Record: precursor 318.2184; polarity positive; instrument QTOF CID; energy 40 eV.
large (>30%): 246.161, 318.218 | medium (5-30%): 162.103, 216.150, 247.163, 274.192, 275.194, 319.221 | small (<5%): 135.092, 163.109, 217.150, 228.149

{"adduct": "[M+H]+", "precursor_ion": "C18H28N3O2+", "fragments": "274.192 C16H24N3O+; 246.161 C14H20N3O+; 216.150 C13H18N3+; 162.103 C9H12N3+", "formula": "C18H27N3O2", "rdbe": "7", "groups": "alcohol, aniline nitrogen, piperidine, pyrimidine", "smiles": "N1(c2cc(C)nc(C3CC3)n2)CCC2(CC1)C(O)CC2OCC"}
